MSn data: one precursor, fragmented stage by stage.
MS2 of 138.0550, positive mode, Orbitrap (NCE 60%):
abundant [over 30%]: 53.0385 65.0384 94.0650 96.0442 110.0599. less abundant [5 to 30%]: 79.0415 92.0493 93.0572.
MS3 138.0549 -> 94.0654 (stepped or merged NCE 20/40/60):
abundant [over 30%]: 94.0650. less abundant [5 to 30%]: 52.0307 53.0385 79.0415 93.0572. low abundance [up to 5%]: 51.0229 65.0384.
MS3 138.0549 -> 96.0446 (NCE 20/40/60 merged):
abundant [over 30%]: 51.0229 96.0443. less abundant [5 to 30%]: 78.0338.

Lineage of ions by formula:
C7H8NO2+ -(CO2)-> C6H8N+
C7H8NO2+ -(C2H2O)-> C5H6NO+
1. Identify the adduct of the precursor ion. [M]+
2. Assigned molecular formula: C7H8NO2+
3. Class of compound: Organoheterocyclic compounds > Pyridines and derivatives > Pyridinecarboxylic acids and derivatives
4. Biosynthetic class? Alkaloids / Nicotinic acid alkaloids
5. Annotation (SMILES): C[n+]1cccc(C(=O)O)c1
6. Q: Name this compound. Trigonelline
